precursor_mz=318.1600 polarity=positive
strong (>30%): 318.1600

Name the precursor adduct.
[M+H]+
What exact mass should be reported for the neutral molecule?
317.1528
Assigned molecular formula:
C20H19N3O
MS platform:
Orbitrap ID-X
Which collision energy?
20% (normalized)
